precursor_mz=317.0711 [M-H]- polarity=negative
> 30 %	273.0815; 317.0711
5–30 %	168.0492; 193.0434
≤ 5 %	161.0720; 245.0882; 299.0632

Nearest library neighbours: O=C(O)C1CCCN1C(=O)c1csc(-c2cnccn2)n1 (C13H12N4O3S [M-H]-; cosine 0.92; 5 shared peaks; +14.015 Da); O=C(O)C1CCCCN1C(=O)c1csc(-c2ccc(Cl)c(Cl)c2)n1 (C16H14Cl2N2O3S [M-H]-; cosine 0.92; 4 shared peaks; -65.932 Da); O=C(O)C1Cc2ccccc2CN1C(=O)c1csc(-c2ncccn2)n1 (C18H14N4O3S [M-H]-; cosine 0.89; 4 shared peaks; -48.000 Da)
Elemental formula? C14H14N4O3S
PRECURSOR_FORMULA: C14H13N4O3S-
Exercise: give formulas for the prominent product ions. 273.0815 C13H13N4OS-; 193.0434 C9H9N2OS-
Anyone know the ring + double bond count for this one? 10
Structure, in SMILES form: O=C(O)C1CCCCN1C(=O)c1csc(-c2ncccn2)n1
Name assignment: (2R)-1-[2-(pyrimidin-2-yl)-1,3-thiazole-4-carbonyl]piperidine-2-carboxylic acid
Instrument: Bruker timsTOF Pro 2
CE: 20/40/60 eV combined
CCS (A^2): 181.0
